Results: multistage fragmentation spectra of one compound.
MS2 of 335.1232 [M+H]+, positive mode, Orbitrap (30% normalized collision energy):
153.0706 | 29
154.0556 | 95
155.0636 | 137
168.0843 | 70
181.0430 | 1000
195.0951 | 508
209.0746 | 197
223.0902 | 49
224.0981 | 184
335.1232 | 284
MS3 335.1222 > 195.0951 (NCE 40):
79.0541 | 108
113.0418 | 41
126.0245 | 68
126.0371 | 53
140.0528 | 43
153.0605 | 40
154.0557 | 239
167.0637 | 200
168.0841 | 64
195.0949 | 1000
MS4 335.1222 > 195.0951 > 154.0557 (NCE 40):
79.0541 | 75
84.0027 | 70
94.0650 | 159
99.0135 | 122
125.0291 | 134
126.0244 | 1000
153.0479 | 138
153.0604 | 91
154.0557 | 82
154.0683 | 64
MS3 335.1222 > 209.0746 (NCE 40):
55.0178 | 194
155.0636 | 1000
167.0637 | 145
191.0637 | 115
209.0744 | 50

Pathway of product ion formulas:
C17H20FN2O2S+ -(C7H5FO2)-> C10H15N2S+ -(C3H5)-> C7H10N2S+
C17H20FN2O2S+ -(C7H7FO)-> C10H13N2OS+
What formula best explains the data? C17H19FN2O2S
SMILES: CCC(Oc1ccc(F)cc1)C(=O)Nc1nc2c(s1)CCCC2
